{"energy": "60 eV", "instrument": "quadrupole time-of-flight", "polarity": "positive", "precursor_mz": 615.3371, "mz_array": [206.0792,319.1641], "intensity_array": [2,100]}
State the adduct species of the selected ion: [2M+Na]+. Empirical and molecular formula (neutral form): C15H24N2O4. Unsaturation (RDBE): 5. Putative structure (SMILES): COCCN(Cc1ccco1)C(=O)C1CC(OC)CN1C. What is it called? (2S,4S)-N-[(furan-2-yl)methyl]-4-methoxy-N-(2-methoxyethyl)-1-methylpyrrolidine-2-carboxamide.
